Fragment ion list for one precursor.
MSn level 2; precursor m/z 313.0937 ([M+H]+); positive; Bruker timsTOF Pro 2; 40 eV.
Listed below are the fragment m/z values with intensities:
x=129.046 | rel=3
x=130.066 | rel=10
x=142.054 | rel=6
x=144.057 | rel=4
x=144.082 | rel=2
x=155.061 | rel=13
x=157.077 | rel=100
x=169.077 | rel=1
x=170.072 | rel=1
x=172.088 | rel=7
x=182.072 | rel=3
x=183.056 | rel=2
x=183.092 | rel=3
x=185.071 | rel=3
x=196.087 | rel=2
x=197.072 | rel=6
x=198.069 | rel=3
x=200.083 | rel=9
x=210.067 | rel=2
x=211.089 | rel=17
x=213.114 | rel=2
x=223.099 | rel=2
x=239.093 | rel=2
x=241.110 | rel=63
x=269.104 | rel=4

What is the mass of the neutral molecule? 312.0859
Write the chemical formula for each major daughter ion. 269.104 C14H13N4O2+; 241.110 C13H13N4O+; 200.083 C11H10N3O+; 144.057 C8H6N3+; 130.066 C9H8N+
What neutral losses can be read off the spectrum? CO2 (carbon dioxide) to 269.104
Molecular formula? C15H12N4O4
List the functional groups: carboxylic acid, lactam, benzene ring
Candidate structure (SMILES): Cc1nn2c(nc1=O)-c1ccccc1N1C(=O)CCC12C(=O)O
